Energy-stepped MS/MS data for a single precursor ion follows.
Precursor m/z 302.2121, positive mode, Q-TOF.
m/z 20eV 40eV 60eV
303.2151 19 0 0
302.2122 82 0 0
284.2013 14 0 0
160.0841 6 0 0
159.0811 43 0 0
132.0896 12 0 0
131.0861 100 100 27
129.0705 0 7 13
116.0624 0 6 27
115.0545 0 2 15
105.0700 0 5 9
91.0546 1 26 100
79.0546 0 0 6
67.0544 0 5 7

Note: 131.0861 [C10H11+] is the top peak at low CE, replaced by 91.0546 [C7H7+] once the energy is high.
Q: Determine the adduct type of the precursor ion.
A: [M+H]+
Q: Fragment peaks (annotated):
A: 284.2013 C19H26NO+, 159.0811 C11H11O+, 131.0861 C10H11+, 129.0705 C10H9+, 116.0624 C9H8+, 115.0545 C9H7+, 91.0546 C7H7+
Q: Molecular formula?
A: C19H27NO2
Q: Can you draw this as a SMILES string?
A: Cc1ccccc1C1(C(=O)NCC2CCCC(CO)C2)CC1
